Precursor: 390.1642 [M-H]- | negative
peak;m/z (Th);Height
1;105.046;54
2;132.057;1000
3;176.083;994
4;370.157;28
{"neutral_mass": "391.1707", "candidate_formulas": "C20H23F2N3O3 (+1.9 ppm), C17H28Cl2FN5 (+2.3 ppm), C11H29N5O8S (-5.6 ppm); 98 CHNOPSFCl formulas within 10 ppm", "formula": "C20H23F2N3O3", "fragments": "176.083 C9H10N3O-; 132.057 C7H6N3-; 105.046 C6H5N2-", "rdbe": "10", "name": "rac-(5R,7S)-N-[4-(2,4-difluorophenyl)oxan-4-yl]-5,7-dimethyl-1H,4H,5H,7H-pyrano[3,4-c]pyrazole-3-carboxamide", "smiles": "CC1Cc2c(C(=O)NC3(c4ccc(F)cc4F)CCOCC3)n[nH]c2C(C)O1", "instrument": "Bruker timsTOF Pro 2", "collision_energy": "40 eV", "ccs": "196.9"}
